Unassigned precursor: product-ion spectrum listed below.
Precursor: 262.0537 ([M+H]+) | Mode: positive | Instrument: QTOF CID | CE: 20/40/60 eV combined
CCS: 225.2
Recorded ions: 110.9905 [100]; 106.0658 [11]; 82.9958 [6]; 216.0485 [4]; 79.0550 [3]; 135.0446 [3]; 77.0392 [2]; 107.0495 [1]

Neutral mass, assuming [M+H]+: 262.0537 - 1.0073 = 261.0464 Da.
Exam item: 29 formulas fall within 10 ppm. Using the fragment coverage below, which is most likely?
C13H11NO3S +1.8 ppm, 100%
C10H9F2NO5 +5.9 ppm, 100%
C9H11NO8 -7.8 ppm, 100%
C5H7F4N5O3 -8.0 ppm, 100%
Coverage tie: C13H11NO3S and C9H11NO8. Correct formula C13H11NO3S, mass error +1.8 ppm, RDBE 9.
So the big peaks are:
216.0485 C12H10NOS+, loss of formic acid (or H2O + CO) (CH2O2)
110.9905 C5H3OS+, loss of C8H9NO2
106.0658 C7H8N+, loss of C6H4O3S
82.9958 C4H3S+, loss of C9H9NO3
79.0550 C6H7+, loss of C7H5NO3S
Product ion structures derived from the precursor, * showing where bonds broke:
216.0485 *C(NC(=O)c1cccs1)c1ccccc1
110.9905 *C(=O)c1cccs1
106.0658 *NC(*)c1ccccc1
82.9958 *c1cccs1
We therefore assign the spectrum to O=C(NC(C(=O)O)c1ccccc1)c1cccs1, a compound of formula C13H11NO3S.
